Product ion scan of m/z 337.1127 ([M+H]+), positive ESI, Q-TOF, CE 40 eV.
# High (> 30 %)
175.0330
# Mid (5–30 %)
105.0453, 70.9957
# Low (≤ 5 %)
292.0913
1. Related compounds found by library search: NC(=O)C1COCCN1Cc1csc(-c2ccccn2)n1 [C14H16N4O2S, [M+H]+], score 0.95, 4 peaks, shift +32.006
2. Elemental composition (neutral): C18H16N4OS
3. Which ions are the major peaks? 175.0330 C9H7N2S+
4. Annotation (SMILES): NC(=O)C1Cc2ccccc2N1Cc1csc(-c2ccccn2)n1
5. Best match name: (2S)-1-{[2-(pyridin-2-yl)-1,3-thiazol-4-yl]methyl}-2,3-dihydro-1H-indole-2-carboxamide
